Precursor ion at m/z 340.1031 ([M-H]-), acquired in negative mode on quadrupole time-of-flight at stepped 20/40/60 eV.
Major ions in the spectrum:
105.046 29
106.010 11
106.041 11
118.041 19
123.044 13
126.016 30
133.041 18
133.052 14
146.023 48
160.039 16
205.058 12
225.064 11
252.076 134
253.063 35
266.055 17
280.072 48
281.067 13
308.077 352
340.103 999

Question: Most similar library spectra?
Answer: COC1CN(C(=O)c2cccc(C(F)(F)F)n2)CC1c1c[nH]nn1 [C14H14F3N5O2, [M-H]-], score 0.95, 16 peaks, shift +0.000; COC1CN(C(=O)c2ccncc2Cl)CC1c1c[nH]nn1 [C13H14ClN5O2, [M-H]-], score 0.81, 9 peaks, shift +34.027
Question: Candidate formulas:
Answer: C14H14F3N5O2 (+1.2 ppm), C11H15F4N5O3 (-2.1 ppm), C12H13F6N5 (+8.4 ppm), C12H16FN7O2S (+9.8 ppm); 67 CHNOPSFCl formulas within 10 ppm
Question: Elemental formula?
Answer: C14H14F3N5O2
Question: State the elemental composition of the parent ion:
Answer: C14H13F3N5O2-
Question: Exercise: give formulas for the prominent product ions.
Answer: 308.077 C13H9F3N5O-, 146.023 C6H3F3N-, 126.016 C6H2F2N-
Question: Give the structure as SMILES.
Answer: COC1CN(C(=O)c2ccc(C(F)(F)F)cn2)CC1c1c[nH]nn1
